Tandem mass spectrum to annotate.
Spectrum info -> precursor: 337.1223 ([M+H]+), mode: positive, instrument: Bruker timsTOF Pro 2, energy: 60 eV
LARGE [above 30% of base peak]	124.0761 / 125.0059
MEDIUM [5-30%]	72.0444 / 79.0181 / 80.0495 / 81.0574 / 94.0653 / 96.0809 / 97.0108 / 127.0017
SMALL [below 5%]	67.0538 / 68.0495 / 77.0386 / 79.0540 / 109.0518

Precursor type [M+H]+; M(neutral) = 337.1223 - 1.0073 = 336.1150 Da.
Accurate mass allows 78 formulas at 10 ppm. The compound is C16H20N2O4S (+1.9 ppm, 8 rings plus double bonds).
Proposed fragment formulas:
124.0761 C7H10NO+, loss of C9H11NO3S
96.0809 C6H10N+, loss of C10H11NO4S
94.0653 C6H8N+, loss of C10H13NO4S
81.0574 C5H7N+, loss of C11H14NO4S
72.0444 C3H6NO+, loss of C13H15NO3S
Match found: C16H20N2O4S / CN(C)S(=O)(=O)c1ccc(CN2CCOc3ccccc3C2)o1
